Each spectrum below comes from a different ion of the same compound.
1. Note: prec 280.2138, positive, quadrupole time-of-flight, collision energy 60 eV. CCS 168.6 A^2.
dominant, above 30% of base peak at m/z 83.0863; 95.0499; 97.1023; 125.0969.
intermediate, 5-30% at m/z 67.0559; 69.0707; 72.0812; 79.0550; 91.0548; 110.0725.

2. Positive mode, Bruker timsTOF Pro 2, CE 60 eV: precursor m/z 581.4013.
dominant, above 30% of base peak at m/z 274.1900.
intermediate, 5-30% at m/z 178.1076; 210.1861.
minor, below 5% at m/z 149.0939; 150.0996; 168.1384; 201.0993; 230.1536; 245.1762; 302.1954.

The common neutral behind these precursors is 279.2065 from 280.2138 as [M+H]+, 279.2060 from 581.4013 as [2M+Na]+.
- So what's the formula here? C14H25N5O
- Interpreted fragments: from the [2M+Na]+ precursor, 302.1954 C14H25N5NaO+; 210.1861 C13H24NO+; 178.1076 C8H12N5+
- Structure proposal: CC(C)N(CCc1nn[nH]n1)C(=O)C1C(C)(C)C1(C)C
